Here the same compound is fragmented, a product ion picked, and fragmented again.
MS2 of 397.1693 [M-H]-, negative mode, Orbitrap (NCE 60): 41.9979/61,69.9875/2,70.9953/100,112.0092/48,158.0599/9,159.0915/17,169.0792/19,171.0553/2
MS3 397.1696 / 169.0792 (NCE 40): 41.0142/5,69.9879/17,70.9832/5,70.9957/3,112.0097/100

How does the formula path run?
C21H25N4O2S-, minus C13H12N2O2 gives C8H13N2S-
- Neutral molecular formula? C21H26N4O2S
- Which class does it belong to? Indoles
- Which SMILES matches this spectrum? CC(=O)N(CC(C)C)c1nc(C)c(C(=O)NCCc2c[nH]c3ccccc23)s1
